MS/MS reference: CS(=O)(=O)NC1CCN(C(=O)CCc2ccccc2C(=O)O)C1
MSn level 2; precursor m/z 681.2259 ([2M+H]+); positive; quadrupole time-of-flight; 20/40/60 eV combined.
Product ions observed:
159.042 55
164.051 33
165.070 131
165.074 38
191.045 26
191.049 37
323.106 961
341.117 999
